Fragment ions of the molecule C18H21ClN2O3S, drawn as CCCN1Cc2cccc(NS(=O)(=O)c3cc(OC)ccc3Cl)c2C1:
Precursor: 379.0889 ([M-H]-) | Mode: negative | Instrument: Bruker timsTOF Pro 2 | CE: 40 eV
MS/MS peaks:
125.9878  406; 174.1154  99; 175.1243  1000; 207.0691  163; 220.0647  104; 221.0718  222; 235.0878  243; 257.0484  387; 283.0170  142; 285.0349  98; 315.1273  149; 326.0756  240; 328.0889  747; 335.0261  112; 377.0769  96; 379.0910  988
CCS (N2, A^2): 188.1
